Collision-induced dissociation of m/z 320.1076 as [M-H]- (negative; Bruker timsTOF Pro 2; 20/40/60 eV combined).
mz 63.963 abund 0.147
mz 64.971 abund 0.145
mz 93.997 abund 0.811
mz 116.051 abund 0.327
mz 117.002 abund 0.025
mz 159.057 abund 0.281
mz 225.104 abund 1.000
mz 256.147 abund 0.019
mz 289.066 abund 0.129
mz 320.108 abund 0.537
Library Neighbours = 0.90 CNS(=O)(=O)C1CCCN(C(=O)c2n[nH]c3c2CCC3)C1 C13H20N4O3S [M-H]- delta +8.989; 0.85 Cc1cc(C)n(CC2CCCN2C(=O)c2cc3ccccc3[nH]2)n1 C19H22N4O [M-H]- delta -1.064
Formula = C15H19N3O3S
Smiles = CNS(=O)(=O)CC1CCCN1C(=O)c1cc2ccccc2[nH]1
